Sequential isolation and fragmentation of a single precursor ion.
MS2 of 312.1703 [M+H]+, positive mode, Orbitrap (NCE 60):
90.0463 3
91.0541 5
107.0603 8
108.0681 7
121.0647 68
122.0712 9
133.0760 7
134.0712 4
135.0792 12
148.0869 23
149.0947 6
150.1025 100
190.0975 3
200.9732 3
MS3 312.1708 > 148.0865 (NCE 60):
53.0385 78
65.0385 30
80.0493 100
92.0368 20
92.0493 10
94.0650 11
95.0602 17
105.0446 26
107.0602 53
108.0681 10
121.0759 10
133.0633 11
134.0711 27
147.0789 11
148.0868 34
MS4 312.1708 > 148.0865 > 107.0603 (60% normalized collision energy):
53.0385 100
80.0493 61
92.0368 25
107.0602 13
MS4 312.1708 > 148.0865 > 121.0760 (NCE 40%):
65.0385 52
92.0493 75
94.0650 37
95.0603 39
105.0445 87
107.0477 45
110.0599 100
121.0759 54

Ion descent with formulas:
C18H22N3O2+ -(C10H12O2)-> C8H10N3+ -(C2H3N)-> C6H7N2+
C18H22N3O2+ -(C10H12O2)-> C8H10N3+ -(CHN)-> C7H9N2+
Formula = C18H21N3O2
Smiles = COc1ccc(CCC(=O)N2CCNc3ncc(C)cc32)cc1
Name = 3-(4-methoxyphenyl)-1-{7-methyl-1H,2H,3H,4H-pyrido[2,3-b]pyrazin-1-yl}propan-1-one
